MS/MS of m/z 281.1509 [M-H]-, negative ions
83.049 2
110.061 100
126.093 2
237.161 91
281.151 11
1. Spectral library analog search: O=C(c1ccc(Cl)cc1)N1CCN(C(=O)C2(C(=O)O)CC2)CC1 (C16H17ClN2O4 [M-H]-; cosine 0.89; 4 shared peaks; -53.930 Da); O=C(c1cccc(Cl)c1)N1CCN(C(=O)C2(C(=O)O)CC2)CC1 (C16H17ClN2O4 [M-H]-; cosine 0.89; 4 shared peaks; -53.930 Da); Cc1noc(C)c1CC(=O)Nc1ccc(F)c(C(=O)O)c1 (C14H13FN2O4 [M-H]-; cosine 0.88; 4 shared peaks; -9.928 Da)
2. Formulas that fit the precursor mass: C14H22N2O4 (+0.8 ppm), C11H23FN2O5 (-3.3 ppm), C13H27ClO4 (-5.7 ppm); 17 CHNOPSFCl formulas within 10 ppm
3. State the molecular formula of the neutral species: C14H22N2O4
4. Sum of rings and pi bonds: 5
5. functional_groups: carboxylic acid, amide, piperazine
6. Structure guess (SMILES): C(=O)(N1CCN(C(=O)C(C)(C)C)CC1)C1(C(=O)O)CC1
7. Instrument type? Bruker timsTOF Pro 2
8. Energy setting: 20 eV
9. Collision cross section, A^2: 173.0
